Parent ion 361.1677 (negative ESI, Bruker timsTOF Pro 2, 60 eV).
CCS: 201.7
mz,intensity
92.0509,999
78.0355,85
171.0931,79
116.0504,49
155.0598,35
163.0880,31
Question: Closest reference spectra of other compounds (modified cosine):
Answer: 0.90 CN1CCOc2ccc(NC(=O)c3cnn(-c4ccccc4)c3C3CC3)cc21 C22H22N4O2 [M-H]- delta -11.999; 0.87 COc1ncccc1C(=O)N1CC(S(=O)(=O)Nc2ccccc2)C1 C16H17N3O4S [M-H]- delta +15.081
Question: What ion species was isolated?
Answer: [M-H]-
Question: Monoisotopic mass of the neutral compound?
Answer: 362.1743
Question: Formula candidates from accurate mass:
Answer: C14H28F2O8 (-0.7 ppm), C21H22N4O2 (+1.9 ppm), C11H23FN10OS (-3.1 ppm); 68 CHNOPSFCl formulas within 10 ppm
Question: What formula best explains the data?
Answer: C21H22N4O2
Question: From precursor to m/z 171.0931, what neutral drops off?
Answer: C10H10N2O2
Question: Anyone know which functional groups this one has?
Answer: amide, benzene ring, pyrazole
Question: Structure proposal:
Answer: CCc1c(C(=O)Nc2ccc(CC(=O)NC)cc2)cnn1-c1ccccc1
